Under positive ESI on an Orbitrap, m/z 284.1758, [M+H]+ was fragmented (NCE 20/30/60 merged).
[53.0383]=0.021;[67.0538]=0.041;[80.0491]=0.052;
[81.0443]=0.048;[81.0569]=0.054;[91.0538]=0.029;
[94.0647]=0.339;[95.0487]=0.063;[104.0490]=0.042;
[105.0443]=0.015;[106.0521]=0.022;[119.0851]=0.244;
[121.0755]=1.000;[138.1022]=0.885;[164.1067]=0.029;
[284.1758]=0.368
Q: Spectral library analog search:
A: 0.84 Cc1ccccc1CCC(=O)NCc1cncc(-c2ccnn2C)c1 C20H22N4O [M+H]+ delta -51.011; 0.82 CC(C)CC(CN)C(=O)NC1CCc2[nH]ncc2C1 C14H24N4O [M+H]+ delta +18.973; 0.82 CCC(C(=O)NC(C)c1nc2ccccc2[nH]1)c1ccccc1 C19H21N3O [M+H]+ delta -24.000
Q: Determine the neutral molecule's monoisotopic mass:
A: 283.1685
Q: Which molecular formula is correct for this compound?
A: C17H21N3O
Q: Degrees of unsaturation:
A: 9
Q: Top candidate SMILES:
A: CCc1cccc(CC(=O)NC2CCc3[nH]ncc3C2)c1
